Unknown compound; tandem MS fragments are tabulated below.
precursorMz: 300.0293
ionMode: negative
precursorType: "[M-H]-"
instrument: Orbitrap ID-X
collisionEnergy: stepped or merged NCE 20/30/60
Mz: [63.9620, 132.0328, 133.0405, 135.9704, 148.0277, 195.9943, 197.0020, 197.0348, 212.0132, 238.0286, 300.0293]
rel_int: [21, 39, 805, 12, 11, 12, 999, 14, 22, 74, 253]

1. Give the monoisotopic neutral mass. 301.0369
2. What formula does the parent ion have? C10H10N3O6S-
3. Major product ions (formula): 238.0286 C9H8N3O3S-; 197.0020 C7H5N2O3S-; 133.0405 C7H5N2O-
4. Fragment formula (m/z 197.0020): C7H5N2O3S-
5. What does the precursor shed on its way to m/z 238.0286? CH2O3
6. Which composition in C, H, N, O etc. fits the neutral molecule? C10H11N3O6S
7. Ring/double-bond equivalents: 7
8. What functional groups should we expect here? carboxylic acid, alcohol, sulfonamide, benzene ring, imidazole
9. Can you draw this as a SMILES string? c1(S(=O)(=O)NC(CO)C(=O)O)ccc2[nH]c(=O)[nH]c2c1
